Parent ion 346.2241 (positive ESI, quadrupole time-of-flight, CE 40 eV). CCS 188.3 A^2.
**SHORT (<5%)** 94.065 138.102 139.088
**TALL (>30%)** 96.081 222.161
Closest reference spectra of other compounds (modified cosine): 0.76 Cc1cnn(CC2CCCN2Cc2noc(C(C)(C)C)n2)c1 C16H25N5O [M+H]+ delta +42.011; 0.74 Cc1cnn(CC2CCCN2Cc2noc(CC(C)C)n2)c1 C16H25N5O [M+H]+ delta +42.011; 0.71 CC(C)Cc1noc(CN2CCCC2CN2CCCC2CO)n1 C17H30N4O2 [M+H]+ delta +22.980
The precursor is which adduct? [M+H]+
Which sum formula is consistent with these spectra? C18H27N5O2
Peak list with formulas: 222.161 C12H20N3O+; 96.081 C6H10N+
Calculate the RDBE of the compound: 8
Assigned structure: n1c(CN2CCCCC2c2nnc(C3CCC3)o2)noc1C(C)(C)C
